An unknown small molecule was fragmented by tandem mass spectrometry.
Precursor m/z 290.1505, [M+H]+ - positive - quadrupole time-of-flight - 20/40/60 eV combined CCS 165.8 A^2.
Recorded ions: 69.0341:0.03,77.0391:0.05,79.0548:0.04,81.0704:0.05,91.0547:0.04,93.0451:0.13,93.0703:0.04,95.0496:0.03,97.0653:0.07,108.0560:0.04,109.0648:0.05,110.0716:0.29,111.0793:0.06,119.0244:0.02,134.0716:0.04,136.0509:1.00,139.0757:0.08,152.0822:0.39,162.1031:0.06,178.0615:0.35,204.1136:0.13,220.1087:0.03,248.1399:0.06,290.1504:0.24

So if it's [M+H]+, the molecule itself is 290.1505 - 1.0073 = 289.1432 Da.
19 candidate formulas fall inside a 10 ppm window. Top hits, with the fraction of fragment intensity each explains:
C8H19N9OS -0.4 ppm, 97%
C15H19N3O3 +2.0 ppm, 100%
C13H24NO4P -3.7 ppm, 100%
C14H24ClNO3 -4.3 ppm, 97%
C9H20N7O2P +5.6 ppm, 88%
Parsimony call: C15H19N3O3 (+2.0 ppm, RDBE 8) beats C13H24NO4P, which covers the fragments equally but needs more heteroatom kinds.
Diagnostic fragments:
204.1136 C11H14N3O+, loss of C4H6O2
178.0615 C8H8N3O2+, loss of C7H12O
152.0822 C7H10N3O+, loss of C8H10O2
139.0757 C8H11O2+, loss of C7H9N3O
136.0509 C6H6N3O+, loss of C9H14O2
111.0793 C7H11O+, loss of C8H9N3O2
110.0716 C5H8N3+, loss of C10H12O3
97.0653 C6H9O+, loss of C9H11N3O2
93.0451 C5H5N2+, loss of C10H15NO3
Substructures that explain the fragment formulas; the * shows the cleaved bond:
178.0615 *C(=O)Nc1ncccc1NC(C)=O
152.0822 *Nc1ncccc1NC(C)=O
139.0757 *C(=O)C1CCOC1C1CC1
111.0793 *C1CCOC1C1CC1
Note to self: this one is CC(=O)Nc1cccnc1NC(=O)C1CCOC1C1CC1, C15H19N3O3.
